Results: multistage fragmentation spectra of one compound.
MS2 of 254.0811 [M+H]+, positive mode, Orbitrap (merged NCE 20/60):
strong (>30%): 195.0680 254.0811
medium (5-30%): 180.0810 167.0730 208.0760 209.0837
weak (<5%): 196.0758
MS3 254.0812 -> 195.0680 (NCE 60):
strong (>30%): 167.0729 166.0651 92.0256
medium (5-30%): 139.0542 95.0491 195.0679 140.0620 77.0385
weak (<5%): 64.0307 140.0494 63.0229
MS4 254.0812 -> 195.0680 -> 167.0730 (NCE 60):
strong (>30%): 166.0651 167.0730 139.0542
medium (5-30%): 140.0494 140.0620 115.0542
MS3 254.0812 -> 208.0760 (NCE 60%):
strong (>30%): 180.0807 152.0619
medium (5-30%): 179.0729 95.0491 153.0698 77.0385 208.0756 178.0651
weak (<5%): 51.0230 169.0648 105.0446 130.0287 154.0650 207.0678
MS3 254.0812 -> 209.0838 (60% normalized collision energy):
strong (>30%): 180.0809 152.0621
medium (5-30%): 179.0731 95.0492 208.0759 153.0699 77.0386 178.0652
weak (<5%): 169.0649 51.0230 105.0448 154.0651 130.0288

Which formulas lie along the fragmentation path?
C15H12NO3+ -(C2H3O2)-> C13H9NO+ -(CO)-> C12H9N+
C15H12NO3+ -(CH2O2)-> C14H10NO+
C15H12NO3+ -(CHO2)-> C14H11NO+
formula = C15H11NO3
class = Quinolines and derivatives / Benzoquinolines
smiles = O=C(O)Cn1c2ccccc2c(=O)c2ccccc21
name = Cridanimod
